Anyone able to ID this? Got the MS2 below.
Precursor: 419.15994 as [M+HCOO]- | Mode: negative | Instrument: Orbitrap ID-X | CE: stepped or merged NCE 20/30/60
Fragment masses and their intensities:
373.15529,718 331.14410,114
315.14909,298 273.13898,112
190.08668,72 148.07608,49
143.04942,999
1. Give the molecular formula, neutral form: C23H22N2O3
2. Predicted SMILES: CC(=O)N1CCCc2ccc(NC(=O)COc3ccc4ccccc4c3)cc21
